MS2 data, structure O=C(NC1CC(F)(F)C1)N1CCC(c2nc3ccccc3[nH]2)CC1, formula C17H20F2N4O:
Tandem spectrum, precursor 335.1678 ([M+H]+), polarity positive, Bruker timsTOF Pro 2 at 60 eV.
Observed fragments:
30-100% at m/z 119.0609 132.0686 156.0689 157.0767 158.0844 169.0768 170.0839 185.1082.
5-30% at m/z 131.0610 145.0765 171.0922 183.0923.
Ion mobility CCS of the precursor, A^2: 177.3
